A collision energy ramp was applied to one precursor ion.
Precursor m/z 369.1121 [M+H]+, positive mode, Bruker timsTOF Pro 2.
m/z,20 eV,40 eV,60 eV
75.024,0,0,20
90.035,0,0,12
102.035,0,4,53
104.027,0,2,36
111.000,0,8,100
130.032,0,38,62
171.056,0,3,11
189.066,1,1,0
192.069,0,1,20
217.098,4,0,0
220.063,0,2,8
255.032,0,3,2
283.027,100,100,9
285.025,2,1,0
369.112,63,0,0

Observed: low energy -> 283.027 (C15H8ClN2O2+) base peak; high energy -> 111.000 (C6H4Cl+) base peak.
Question: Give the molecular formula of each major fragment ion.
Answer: 283.027 C15H8ClN2O2+, 192.069 C13H8N2+, 130.032 C8H4NO+, 111.000 C6H4Cl+, 102.035 C7H4N+, 90.035 C6H4N+, 75.024 C6H3+
Question: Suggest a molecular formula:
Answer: C19H17ClN4O2
Question: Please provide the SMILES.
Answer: C1(N)CCN(C(=O)c2ccccc2-c2nc(-c3cccc(Cl)c3)no2)C1
